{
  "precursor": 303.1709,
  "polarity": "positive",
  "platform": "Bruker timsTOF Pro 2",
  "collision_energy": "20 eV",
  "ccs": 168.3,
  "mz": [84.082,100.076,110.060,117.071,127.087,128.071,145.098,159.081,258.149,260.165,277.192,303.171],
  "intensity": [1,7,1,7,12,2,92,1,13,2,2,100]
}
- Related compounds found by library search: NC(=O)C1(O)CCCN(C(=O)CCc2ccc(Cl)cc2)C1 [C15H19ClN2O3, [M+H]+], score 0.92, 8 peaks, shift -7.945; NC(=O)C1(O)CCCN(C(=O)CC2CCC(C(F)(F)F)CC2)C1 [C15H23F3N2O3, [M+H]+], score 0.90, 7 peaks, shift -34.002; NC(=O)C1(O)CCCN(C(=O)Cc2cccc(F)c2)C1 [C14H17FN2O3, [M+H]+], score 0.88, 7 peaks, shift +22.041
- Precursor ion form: [M+H]+
- Which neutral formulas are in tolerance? C17H22N2O3 (+1.9 ppm), C11H24F2N2O5 (-5.6 ppm), C15H19FN6 (-6.3 ppm), C17H22F4 (-7.1 ppm); 20 CHNOPSFCl formulas within 10 ppm
- Formula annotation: C17H22N2O3
- Neutral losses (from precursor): CH3NO (formamide (or NH3 + CO)) to 258.149
- how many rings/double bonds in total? 8
- State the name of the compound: 3-hydroxy-1-(5-phenylpent-4-enoyl)piperidine-3-carboxamide
- Output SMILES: NC(=O)C1(O)CCCN(C(=O)CCC=Cc2ccccc2)C1
